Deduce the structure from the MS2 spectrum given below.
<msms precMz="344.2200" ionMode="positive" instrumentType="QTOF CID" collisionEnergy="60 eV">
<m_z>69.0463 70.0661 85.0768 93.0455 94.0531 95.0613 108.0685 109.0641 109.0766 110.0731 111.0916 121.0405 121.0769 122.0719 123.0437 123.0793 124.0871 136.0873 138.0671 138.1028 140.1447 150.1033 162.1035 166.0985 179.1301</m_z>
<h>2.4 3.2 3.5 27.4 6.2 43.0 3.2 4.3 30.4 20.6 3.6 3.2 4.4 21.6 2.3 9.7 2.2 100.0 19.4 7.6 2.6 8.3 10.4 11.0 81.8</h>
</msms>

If [M+H]+ is correct, the neutral compound is 344.2200 - 1.0073 = 343.2127 Da.
How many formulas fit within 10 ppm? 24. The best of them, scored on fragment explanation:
C14H26FN7O2 -1.4 ppm, 100%
C17H25N7O +1.9 ppm, 100%
C15H30N5O2P -2.9 ppm, 100%
Equal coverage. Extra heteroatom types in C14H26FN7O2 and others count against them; C17H25N7O stands (+1.9 ppm, RDBE 9).
The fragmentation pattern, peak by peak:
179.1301 C9H15N4+, loss of C8H11N3O
136.0873 C7H10N3+, loss of C10H16N4O
109.0766 C6H9N2+, loss of C11H17N5O
95.0613 C5H7N2+, loss of C12H19N5O
93.0455 C5H5N2+, loss of C12H21N5O
Substructures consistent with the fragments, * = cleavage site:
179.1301 *N1CCN(c2ccnc(C)n2)CC1
136.0873 *Nc1c(C)nn(CC)c1C
95.0613 *c1ccnc(C)n1
93.0455 *c1ccnc(C)n1
Annotation: CCn1nc(C)c(NC(=O)N2CCN(c3ccnc(C)n3)CC2)c1C, C17H25N7O
